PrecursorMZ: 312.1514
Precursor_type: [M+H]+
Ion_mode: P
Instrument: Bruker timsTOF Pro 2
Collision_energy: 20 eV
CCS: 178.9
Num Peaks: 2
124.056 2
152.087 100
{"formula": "C18H18FN3O", "rdbe": "11", "groups": "aniline nitrogen; benzene ring; aryl fluoride", "name": "N-ethyl-4-fluoro-N-{[5-(2-methylphenyl)-1,3,4-oxadiazol-2-yl]methyl}aniline", "smiles": "CCN(Cc1nnc(-c2ccccc2C)o1)c1ccc(F)cc1"}
